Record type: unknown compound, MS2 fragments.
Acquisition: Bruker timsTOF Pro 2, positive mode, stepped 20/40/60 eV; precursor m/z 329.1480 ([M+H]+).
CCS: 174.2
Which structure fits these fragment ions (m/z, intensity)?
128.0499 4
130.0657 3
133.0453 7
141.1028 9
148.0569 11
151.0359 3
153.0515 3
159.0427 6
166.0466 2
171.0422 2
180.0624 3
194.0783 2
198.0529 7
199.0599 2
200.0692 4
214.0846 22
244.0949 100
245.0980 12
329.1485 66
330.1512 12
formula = C16H19F3N2O2
smiles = C1C(c2ccccc2C(F)(F)F)OCCN1CC(=O)NC1CC1
name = N-cyclopropyl-2-{2-[2-(trifluoromethyl)phenyl]morpholin-4-yl}acetamide
